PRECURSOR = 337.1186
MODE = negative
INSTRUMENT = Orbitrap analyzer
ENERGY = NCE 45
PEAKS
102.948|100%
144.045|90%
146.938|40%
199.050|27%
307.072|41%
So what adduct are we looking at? [M-H]-
MONOISOTOPIC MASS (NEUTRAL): 338.1267
Candidate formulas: C11H22N4O6S (-0.4 ppm), C20H19FN2S (+1.7 ppm), C19H18N2O4 (-2.3 ppm), C12H23N2O7P (+4.7 ppm); 35 CHNOPSFCl formulas within 5 ppm
Chemical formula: C19H18N2O4
Deduce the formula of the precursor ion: C19H17N2O4-
Top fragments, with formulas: 307.072 C17H11N2O4-; 199.050 C11H7N2O2-; 144.045 C9H6NO-
Functional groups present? amide, methoxy, benzene ring, pyridine, furan
Annotation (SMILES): O(C)c1cc(OC)cc(C(=O)NCc2cncc(-c3ccco3)c2)c1
